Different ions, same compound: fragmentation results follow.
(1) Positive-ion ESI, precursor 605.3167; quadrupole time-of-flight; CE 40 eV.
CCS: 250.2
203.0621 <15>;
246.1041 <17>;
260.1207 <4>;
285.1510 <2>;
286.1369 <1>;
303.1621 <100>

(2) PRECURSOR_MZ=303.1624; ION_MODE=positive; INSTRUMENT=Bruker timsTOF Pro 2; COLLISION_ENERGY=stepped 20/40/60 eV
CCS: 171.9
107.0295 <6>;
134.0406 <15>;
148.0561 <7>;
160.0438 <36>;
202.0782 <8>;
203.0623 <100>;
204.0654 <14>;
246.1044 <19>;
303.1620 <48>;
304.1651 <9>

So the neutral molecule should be 302.1547 from 605.3167 as [2M+H]+; 302.1551 from 303.1624 as [M+H]+.
Determine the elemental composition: C16H19FN4O. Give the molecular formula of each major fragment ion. from the [M+H]+ precursor, 246.1044 C13H13FN3O+; 203.0623 C11H8FN2O+; 202.0782 C11H9FN3+; 160.0438 C9H5FN2+. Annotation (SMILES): Cc1cc(C(=O)N2CCNC(C)C2)nn1-c1ccc(F)cc1.
